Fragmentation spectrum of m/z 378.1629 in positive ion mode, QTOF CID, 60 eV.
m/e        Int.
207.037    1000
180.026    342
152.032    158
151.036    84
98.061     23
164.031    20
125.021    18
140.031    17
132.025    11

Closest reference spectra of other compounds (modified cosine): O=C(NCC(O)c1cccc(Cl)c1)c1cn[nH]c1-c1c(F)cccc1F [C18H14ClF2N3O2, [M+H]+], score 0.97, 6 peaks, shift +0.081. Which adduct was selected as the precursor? [M+H]+. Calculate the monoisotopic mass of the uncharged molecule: 377.1551. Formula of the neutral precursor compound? C19H21F2N3O3. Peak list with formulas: 207.037 C10H5F2N2O+. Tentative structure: CC(C)(C)n1cc(C(=O)N2CCC(C(=O)O)C2)c(-c2ccc(F)cc2F)n1.
